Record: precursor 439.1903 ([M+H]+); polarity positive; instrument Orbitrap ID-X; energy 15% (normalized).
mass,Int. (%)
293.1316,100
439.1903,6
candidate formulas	C20H36FO3PS2 (+0.6 ppm), C22H26N6O2S (-1.8 ppm), C16H25F3N6O5 (-1.9 ppm), C20H35ClO6S (-2.9 ppm), C23H35O2PS2 (+3.2 ppm); 96 CHNOPSFCl formulas within 5 ppm
formula	C22H26N6O2S
groups	tertiary amine; sulfonamide; benzene ring; piperazine
smiles	O=S(=O)(c1ccc2c(c1)CCCC2)N1CCN(Cc2nnnn2-c2ccccc2)CC1
